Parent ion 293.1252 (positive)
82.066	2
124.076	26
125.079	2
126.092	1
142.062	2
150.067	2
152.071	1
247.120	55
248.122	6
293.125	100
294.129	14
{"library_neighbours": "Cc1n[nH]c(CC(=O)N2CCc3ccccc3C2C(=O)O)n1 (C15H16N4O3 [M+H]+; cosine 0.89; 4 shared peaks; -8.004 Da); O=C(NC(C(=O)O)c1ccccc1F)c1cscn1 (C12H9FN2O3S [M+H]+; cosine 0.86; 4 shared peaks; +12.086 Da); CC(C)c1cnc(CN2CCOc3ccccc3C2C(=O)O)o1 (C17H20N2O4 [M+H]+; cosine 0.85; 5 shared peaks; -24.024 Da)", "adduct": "[M+H]+", "formula": "C13H16N4O4", "precursor_ion": "C13H17N4O4+", "neutral_losses": "CH2O2 (formic acid (or H2O + CO)) to 247.120", "rdbe": "8", "smiles": "C(C(=O)O)n1cc(NC(=O)C(C)c2c(C)noc2C)cn1", "instrument": "Bruker timsTOF Pro 2", "collision_energy": "20 eV", "ccs": "161.2"}
